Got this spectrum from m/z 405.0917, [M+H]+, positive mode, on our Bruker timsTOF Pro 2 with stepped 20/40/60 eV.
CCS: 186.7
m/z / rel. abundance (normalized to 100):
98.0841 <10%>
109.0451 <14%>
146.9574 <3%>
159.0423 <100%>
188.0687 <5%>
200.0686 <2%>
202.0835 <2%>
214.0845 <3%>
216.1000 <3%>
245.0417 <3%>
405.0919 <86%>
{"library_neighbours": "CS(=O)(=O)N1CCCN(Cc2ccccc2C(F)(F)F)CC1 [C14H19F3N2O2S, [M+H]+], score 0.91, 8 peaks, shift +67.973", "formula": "C17H19F3N2O2S2", "precursor_ion": "C17H20F3N2O2S2+", "smiles": "O=S(=O)(c1cccs1)N1CCCN(Cc2ccc(C(F)(F)F)cc2)CC1"}
